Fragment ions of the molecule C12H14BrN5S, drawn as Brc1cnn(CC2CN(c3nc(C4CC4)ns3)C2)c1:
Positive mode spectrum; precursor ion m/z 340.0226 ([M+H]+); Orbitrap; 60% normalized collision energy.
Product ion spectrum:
59.9901 4
68.0492 27 C4H6N+
85.0104 7
87.0009 8 C2H3N2S+
98.0057 19
100.0213 100
119.0602 8 C7H7N2+
120.0680 4 C7H8N2+
127.0322 6 C5H7N2S+
133.0633 3 C7H7N3+
154.0433 24 C6H8N3S+
158.9552 8 C4H4BrN2+
184.9711 8 C6H6BrN2+
194.0749 6 C9H12N3S+
198.9868 12 C7H8BrN2+
241.0090 4
